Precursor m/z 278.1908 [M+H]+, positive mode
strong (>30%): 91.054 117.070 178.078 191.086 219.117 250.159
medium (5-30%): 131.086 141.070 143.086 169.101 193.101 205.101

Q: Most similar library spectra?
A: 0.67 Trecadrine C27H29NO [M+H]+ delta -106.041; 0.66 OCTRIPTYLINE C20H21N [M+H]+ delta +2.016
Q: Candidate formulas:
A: C20H23N (+1.7 ppm), C17H24FNO (-2.4 ppm), C10H21F2N7 (+3.2 ppm), C12H27N3O2S (+4.1 ppm)
Q: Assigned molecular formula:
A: C20H23N
Q: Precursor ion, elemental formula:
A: C20H24N+
Q: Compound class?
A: Benzenoids / Anthracenes
Q: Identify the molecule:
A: maprotiline
Q: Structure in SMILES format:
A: CNCCCC12CCC(c3ccccc31)c1ccccc12
Q: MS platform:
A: Orbitrap ID-X
Q: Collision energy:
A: NCE 45
